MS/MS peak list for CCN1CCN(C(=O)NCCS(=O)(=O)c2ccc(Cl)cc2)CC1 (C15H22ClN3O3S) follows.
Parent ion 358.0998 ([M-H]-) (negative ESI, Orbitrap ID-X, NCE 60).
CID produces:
productMz = { 135.0368,78.9860,63.9623 };
y = { 37,62,100 };
